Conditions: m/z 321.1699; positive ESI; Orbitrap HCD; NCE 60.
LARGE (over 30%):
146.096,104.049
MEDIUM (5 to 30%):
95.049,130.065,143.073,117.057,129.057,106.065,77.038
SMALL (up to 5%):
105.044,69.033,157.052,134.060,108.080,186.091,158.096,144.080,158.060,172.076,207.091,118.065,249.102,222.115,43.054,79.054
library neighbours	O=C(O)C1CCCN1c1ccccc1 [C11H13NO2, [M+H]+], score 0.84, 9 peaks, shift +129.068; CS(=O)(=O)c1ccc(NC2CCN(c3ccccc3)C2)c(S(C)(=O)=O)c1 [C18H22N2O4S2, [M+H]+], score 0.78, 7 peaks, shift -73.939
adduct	[M+H]+
neutral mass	320.1637
candidate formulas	C14H20F4N4 (+0.7 ppm), C9H18F2N10O (-2.1 ppm), C11H21F5N4O (-2.9 ppm), C19H20N4O (-3.4 ppm); 15 CHNOPSFCl formulas within 5 ppm
formula	C19H20N4O
diagnostic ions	77.038 = phenyl
smiles	c1(-n2nnc(C(=O)N(C)c3ccccc3)c2CCC)ccccc1
